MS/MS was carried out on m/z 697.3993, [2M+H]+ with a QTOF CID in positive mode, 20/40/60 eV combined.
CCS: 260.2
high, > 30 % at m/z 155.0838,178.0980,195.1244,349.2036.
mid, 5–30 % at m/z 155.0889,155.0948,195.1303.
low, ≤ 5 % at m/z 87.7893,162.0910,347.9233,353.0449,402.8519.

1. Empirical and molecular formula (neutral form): C21H24N4O
2. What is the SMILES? CC(NC(=O)N1CCC(c2c[nH]cn2)CC1)c1cccc2ccccc12
